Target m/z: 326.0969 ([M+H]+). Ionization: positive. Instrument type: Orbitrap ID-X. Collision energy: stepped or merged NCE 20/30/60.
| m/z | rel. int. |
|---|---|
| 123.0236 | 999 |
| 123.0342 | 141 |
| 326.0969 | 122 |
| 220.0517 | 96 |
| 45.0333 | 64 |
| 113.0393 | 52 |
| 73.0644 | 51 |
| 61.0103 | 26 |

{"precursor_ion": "C14H17FN3O3S+", "formula": "C14H16FN3O3S", "rdbe": "8", "smiles": "c1cc(F)ccc1C(=O)NCc1nnc(SCCOCC)o1"}
